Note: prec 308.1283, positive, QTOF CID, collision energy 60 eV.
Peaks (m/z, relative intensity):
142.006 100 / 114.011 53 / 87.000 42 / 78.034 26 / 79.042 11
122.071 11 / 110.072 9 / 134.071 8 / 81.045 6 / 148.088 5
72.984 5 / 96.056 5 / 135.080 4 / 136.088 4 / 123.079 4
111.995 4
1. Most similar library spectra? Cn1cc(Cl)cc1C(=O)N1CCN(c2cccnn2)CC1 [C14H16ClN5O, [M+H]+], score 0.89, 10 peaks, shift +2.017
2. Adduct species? [M+H]+
3. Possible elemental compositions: C11H18F5NO3 (+1.1 ppm), C14H18ClN5O (+3.4 ppm), C13H22ClNO5 (+7.7 ppm); 38 CHNOPSFCl formulas within 10 ppm
4. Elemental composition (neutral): C14H18ClN5O
5. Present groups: amide, piperidine, aryl chloride
6. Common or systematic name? 1-(4-chloro-1-methyl-1H-pyrrole-2-carbonyl)-2-(5-methyl-1H-1,2,4-triazol-3-yl)piperidine
7. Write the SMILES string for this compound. c1(C2CCCCN2C(=O)c2cc(Cl)cn2C)n[nH]c(C)n1
